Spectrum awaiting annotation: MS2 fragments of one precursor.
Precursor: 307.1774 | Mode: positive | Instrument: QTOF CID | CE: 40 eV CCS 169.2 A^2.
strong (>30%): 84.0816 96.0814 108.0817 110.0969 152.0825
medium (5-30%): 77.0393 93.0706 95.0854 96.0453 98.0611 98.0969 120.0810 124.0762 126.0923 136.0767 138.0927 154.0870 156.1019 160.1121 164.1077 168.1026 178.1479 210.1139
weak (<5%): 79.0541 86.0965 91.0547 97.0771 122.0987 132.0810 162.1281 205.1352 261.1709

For [M+H]+ the neutral molecule weighs 307.1774 - 1.0073 = 306.1701.
At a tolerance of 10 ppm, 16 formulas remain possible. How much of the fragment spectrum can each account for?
C15H22N4O3 +3.0 ppm, 100%
C9H23N8O2P +6.4 ppm, 99%
C10H20F2N8O -8.8 ppm, 98%
best_formula=C15H22N4O3 ppm_error=+3.0 rdbe=7
Main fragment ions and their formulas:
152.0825 C7H10N3O+, loss of C8H13NO2
126.0923 C7H12NO+, loss of C8H11N3O2
120.0810 C8H10N+, loss of C7H13N3O3
110.0969 C7H12N+, loss of C8H11N3O3
108.0817 C7H10N+, loss of C8H13N3O3
96.0814 C6H10N+, loss of C9H13N3O3
84.0816 C5H10N+, loss of C10H13N3O3
This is rac-(3aR,6aS)-1-(1,5-diethyl-1H-1,2,3-triazole-4-carbonyl)-octahydrocyclopenta[b]pyrrole-3a-carboxylic acid (C15H22N4O3): C(C)n1nnc(C(=O)N2CCC3(C(=O)O)CCCC23)c1CC
